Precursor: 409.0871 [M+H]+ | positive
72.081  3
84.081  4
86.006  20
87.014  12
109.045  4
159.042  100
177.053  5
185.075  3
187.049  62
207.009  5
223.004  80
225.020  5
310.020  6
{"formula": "C16H19F3N2O3S2", "fragments": "310.020 C11H11F3NO2S2+, 207.009 C8H6F3OS+, 87.014 C3H5NS+, 86.006 C3H4NS+, 84.081 C5H10N+", "groups": "amide; sulfonamide; thioether; benzene ring; trifluoromethyl", "smiles": "c1cc(S(=O)(=O)N2CSCC2C(=O)N(C)C2CC2)cc(C(F)(F)F)c1C", "instrument": "Bruker timsTOF Pro 2", "collision_energy": "40 eV", "ccs": "183.2"}
